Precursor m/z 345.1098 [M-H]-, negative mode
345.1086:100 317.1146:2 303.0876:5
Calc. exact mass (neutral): 346.1178
Formulas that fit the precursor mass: C10H24ClN4O5P (-0.6 ppm), C18H14N6O2 (-2.2 ppm), C16H23ClO6 (-3.6 ppm), C15H23FN2O2S2 (-4.1 ppm), C13H17F3N6S (-4.8 ppm); 44 CHNOPSFCl formulas within 5 ppm
Identify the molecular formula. C18H14N6O2
Sum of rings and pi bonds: 15
Deduced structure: Nc1nc(N)c2nc(-c3cccc(O)c3)c(-c3cccc(O)c3)nc2n1
State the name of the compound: 6,7-Bis(3-hydroxyphenyl)pteridine-2,4-diamine
Which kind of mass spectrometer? Orbitrap ID-X
Energy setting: 20% (normalized)
